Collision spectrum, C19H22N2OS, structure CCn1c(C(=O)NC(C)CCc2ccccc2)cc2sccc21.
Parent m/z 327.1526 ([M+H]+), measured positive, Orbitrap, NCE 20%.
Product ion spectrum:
[91.0541, 6]
[133.1010, 3]
[152.0527, 100]
[178.0321, 26]
[327.1518, 24]
